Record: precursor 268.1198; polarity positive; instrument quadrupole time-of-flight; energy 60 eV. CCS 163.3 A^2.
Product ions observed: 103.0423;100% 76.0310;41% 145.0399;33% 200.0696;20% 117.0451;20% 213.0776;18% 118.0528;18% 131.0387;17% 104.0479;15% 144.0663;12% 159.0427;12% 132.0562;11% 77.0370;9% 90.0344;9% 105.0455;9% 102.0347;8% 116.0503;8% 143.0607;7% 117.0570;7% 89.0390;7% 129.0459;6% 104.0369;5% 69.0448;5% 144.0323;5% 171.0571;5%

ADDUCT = [M+H]+
NEUTRAL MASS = 267.1120
PRECURSOR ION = C14H14N5O+
FRAGMENTS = 213.0776 C11H9N4O+; 200.0696 C10H8N4O+
FORMULA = C14H13N5O
RDBE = 11
GROUPS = nitrile; benzene ring; pyrimidine
NAME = 2-{5-oxo-2-propyl-5H,6H-[1,2,4]triazolo[1,5-c]quinazolin-6-yl}acetonitrile
SMILES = CCCc1nc2c3ccccc3n(CC#N)c(=O)n2n1
